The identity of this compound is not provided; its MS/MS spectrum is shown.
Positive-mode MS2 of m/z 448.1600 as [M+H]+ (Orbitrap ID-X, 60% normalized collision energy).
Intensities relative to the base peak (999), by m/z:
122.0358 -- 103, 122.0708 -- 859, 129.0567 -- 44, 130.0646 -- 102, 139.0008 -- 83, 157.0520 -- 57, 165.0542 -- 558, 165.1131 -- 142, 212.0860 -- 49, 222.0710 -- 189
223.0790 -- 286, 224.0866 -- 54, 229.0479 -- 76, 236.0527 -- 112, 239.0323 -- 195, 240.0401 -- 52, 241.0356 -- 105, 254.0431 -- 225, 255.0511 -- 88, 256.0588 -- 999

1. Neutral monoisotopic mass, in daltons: 447.1529
2. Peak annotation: 256.0588 C15H11FNS+; 254.0431 C15H9FNS+; 122.0708 C6H8N3+
3. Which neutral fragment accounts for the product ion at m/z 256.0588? C9H12N4O
4. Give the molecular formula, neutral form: C24H22FN5OS
5. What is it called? 2-{2-[(3-FLUOROPHENYL)SULFANYL]-1H-INDOL-3-YL}-1-[4-(PYRIMIDIN-2-YL)PIPERAZIN-1-YL]ETHAN-1-ONE
6. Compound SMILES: O=C(Cc1c(Sc2cccc(F)c2)[nH]c2ccccc12)N1CCN(c2ncccn2)CC1
